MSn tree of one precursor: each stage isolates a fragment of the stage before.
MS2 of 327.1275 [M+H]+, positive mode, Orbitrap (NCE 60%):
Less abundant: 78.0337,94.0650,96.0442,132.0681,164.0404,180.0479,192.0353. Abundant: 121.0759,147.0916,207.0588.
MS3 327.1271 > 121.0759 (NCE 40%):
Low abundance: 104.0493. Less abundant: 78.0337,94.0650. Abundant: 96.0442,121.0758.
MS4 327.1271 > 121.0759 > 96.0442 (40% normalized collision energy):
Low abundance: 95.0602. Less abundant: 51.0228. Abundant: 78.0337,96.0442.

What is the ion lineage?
C17H19N4OS+ -(C10H10N2OS)-> C7H9N2+
FORMULA: C17H18N4OS
SMILES: COc1ccc2sc(N3CCN(c4ccccn4)CC3)nc2c1
